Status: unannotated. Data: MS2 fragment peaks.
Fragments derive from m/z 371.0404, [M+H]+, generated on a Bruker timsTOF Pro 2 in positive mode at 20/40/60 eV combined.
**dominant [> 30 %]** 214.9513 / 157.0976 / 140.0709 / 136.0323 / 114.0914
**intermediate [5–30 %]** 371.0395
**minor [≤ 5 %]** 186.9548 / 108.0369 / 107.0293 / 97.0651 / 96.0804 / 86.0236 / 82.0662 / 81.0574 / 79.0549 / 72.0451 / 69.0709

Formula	C15H16BrFN2O3
Smiles	c1c(F)c(Br)cc2c1OCC2NC(=O)N1C2CCC1COC2
